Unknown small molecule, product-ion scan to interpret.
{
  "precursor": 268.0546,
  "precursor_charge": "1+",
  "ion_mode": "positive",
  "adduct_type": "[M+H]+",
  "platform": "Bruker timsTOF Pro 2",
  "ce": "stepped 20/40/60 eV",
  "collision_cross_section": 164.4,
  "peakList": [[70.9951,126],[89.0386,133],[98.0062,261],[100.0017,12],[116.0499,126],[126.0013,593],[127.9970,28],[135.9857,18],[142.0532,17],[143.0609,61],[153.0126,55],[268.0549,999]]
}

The [M+H]+ assignment implies a neutral mass of 268.0546 - 1.0073 = 267.0473 Da.
Within 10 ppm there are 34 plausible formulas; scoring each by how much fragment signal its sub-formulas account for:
C11H10FN3O2S -1.7 ppm, 99%
C14H9N3OS +2.6 ppm, 97%
C12H14NO2PS -3.6 ppm, 88%
C13H14ClNOS -4.3 ppm, 88%
C8H11F2N3O3S -6.0 ppm, 84%
Candidate C14H9N3OS preferred (+2.6 ppm, RDBE 12); candidates such as C11H10FN3O2S achieve the same coverage only with more heteroatom kinds.
Fragments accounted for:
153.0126 C6H5N2OS+, loss of C8H5N
116.0499 C8H6N+, loss of C6H4N2OS
89.0386 C7H5+, loss of C7H5N3OS
Fragment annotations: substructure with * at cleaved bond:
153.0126 *Oc1ncnc2ccsc12
116.0499 *c1ccc(C#N)cc1C
89.0386 *c1ccc(*)c(C)c1
All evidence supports C14H9N3OS with the connectivity Cc1cc(C#N)ccc1Oc1ncnc2ccsc12.
